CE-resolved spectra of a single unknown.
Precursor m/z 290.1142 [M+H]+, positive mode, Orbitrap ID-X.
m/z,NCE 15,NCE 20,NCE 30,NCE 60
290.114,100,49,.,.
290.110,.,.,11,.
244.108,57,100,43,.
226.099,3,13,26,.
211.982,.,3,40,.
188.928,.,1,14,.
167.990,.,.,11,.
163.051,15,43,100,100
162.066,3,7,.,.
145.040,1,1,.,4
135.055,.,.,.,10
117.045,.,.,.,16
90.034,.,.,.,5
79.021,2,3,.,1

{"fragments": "244.108 C13H14N3O2+; 226.099 C13H12N3O+; 117.045 C7H5N2+", "formula": "C14H15N3O4", "smiles": "O=C(NC1(C(=O)O)CCOCC1)c1cn2ccccc2n1"}
